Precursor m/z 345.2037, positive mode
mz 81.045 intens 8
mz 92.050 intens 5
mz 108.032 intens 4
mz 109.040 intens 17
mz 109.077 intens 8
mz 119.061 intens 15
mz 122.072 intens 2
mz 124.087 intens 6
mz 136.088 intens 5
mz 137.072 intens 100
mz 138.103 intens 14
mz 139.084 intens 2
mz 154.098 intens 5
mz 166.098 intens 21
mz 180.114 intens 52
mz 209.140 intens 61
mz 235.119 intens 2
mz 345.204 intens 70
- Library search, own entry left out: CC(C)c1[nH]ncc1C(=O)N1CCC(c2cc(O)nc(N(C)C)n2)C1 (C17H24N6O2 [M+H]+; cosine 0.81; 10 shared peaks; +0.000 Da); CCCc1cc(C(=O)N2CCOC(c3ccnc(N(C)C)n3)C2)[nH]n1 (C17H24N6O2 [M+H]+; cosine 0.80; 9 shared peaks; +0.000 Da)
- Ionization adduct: [M+H]+
- exact_mass_neutral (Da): 344.1961
- Which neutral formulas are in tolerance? C17H24N6O2 (+1.0 ppm), C13H29FN2O7 (+1.6 ppm), C16H29ClN4O2 (-4.3 ppm), C12H24F4N6O (+4.8 ppm), C25H25F (+7.0 ppm); 36 CHNOPSFCl formulas within 10 ppm
- what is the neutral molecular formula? C17H24N6O2
- Structure, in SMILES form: CCCc1[nH]ncc1C(=O)N1CCOC(c2ccnc(N(C)C)n2)C1
- Which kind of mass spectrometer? Bruker timsTOF Pro 2
- Energy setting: 20/40/60 eV combined
- Collision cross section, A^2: 176.6
